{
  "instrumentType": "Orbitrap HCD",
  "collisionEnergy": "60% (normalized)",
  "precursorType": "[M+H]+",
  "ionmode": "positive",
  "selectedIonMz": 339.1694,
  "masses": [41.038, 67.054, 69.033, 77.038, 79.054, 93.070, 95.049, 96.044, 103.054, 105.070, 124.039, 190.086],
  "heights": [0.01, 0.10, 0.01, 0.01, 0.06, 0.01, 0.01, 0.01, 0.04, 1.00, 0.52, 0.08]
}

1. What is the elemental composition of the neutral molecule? C20H22N2O3
2. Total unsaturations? 11
3. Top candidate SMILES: CC(NC(=O)C(C)N1C(=O)C2C3C=CC(C3)C2C1=O)c1ccccc1
4. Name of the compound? 2-(1,3-dioxo-1,3,3a,4,7,7a-hexahydro-2H-4,7-methanoisoindol-2-yl)-N-(1-phenylethyl)propanamide
